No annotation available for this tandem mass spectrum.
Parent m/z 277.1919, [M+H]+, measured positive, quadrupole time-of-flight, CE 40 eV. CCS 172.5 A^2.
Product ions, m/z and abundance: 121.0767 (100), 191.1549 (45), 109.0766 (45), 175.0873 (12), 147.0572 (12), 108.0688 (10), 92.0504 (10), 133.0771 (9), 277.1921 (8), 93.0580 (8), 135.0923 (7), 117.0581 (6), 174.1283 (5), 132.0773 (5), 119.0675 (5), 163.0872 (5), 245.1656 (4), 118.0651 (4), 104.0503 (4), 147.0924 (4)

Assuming [M+H]+, subtracting the adduct gives 277.1919 - 1.0073 = 276.1846 Da for the neutral.
Tolerance 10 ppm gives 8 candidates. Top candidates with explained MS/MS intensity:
C9H24N8S +0.6 ppm, 25%
C16H24N2O2 +3.1 ppm, 93%
C11H25ClN6 +6.2 ppm, 9%
C9H21FN8O +8.6 ppm, 47%
The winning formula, C16H24N2O2, shows a +3.1 ppm deviation and RDBE 6.
Annotated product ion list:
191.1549 C12H19N2+, loss of C4H6O2
175.0873 C10H11N2O+, loss of C6H14O
147.0572 C8H7N2O+, loss of C8H18O
133.0771 C8H9N2+, loss of C8H16O2
121.0767 C7H9N2+, loss of C9H16O2
108.0688 C6H8N2+, loss of C10H17O2
92.0504 C6H6N+, loss of C10H19NO2
Pieces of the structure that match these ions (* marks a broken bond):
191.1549 *Nc1cccc(N2CCCCCC2)c1
92.0504 *Nc1cccc(*)c1
Annotation: COCCC(=O)Nc1cccc(N2CCCCCC2)c1, C16H24N2O2
